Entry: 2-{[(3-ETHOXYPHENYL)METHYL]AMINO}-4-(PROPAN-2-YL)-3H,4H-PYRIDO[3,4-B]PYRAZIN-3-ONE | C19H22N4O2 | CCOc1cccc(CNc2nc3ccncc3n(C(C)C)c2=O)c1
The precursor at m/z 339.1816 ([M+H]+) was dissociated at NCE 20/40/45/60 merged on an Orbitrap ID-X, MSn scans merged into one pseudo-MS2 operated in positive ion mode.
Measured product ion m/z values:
<masses>51.0229 65.0385 77.0384 79.0540 91.0540 95.0490 105.0446 105.0696 107.0490 135.0801 297.1346 339.1809</masses>
<heights>8 7 12 20 21 29 6 6 38 82 99 100</heights>
<label>"" "C5H5+" "C6H5+" "C6H7+" "C7H7+" "C6H7O+" "" "C8H9+" "C7H7O+" "C9H11O+" "C16H17N4O2+" "C19H23N4O2+"</label>
